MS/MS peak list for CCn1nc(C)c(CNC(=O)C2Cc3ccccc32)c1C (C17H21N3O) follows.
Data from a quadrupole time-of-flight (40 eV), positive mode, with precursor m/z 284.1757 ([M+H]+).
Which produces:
**below 5%** 68.051 [C4H6N+],80.050 [C5H6N+],94.066 [C6H8N+],108.069 [C6H8N2+],130.066 [C9H8N+]
**5-30%** 103.055 [C8H7+],125.108 [C7H13N2+]
**above 30% of base peak** 82.066,96.082,109.077 [C6H9N2+],123.092 [C7H11N2+],137.108 [C8H13N2+]
Ion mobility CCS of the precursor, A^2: 171.0
